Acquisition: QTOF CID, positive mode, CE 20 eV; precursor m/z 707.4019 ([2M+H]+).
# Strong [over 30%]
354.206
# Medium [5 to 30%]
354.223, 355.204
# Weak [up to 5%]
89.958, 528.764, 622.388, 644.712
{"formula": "C18H23N7O"}
